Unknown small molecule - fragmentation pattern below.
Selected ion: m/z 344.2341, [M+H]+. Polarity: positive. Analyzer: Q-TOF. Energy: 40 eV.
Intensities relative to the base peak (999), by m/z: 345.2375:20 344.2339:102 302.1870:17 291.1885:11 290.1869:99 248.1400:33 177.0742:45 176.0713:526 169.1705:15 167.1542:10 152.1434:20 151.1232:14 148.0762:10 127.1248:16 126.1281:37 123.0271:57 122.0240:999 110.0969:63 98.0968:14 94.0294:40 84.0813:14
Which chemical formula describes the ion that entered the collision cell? C20H30N3O2+
Fragment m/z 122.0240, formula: C6H4NO2+
Molecular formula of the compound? C20H29N3O2
Connectivity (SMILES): CC(C)N1C2CCC1CN(C(=O)c1ccc(OCC3CC3)nc1)CC2
